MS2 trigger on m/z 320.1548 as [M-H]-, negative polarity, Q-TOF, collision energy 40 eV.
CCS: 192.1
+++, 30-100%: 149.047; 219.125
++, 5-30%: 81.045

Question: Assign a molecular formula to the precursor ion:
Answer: C15H22N5OS-
Question: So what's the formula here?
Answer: C15H23N5OS
Question: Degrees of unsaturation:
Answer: 7
Question: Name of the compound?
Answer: 5-methyl-1-(pentan-3-yl)-N-[5-(propan-2-yl)-1,3,4-thiadiazol-2-yl]-1H-pyrazole-3-carboxamide
Question: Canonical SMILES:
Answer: CCC(CC)n1nc(C(=O)Nc2nnc(C(C)C)s2)cc1C
